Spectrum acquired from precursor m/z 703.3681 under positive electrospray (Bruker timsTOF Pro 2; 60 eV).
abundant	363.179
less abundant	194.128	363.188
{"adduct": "[2M+Na]+", "formula": "C19H24N4O2", "fragments": "363.179 C19H24N4NaO2+", "smiles": "N1(C(=O)c2ccn3cc(C)nc3c2)CCCC(C(=O)NCC2CC2)C1"}
